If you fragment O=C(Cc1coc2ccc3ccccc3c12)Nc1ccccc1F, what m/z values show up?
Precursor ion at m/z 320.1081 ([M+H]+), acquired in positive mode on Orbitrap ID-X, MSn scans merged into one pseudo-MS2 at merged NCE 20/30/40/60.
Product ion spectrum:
above 30% of base peak:
152.0618 [C12H8+]	153.0696 [C12H9+]	181.0646 [C13H9O+]
5-30%:
65.0384	92.0493 [C6H6N+]	110.0397 [C6H5FN+]	112.0554 [C6H7FN+]	155.0852 [C12H11+]	169.0647 [C12H9O+]	183.0802 [C13H11O+]	209.0596 [C14H9O2+]	320.1086 [C20H15FNO2+]
below 5%:
126.0463	151.0541 [C12H7+]
